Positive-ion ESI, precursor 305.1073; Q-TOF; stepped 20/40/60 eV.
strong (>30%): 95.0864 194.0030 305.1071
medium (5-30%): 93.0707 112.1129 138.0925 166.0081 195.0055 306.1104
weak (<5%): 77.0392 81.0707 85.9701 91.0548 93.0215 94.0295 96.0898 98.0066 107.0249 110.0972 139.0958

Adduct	[M+H]+
Formula	C14H16N4O2S
Smiles	C1C2CCCC2CN1C(=O)Nc1nnc(-c2ccco2)s1
Name	N-[5-(furan-2-yl)-1,3,4-thiadiazol-2-yl]-octahydrocyclopenta[c]pyrrole-2-carboxamide
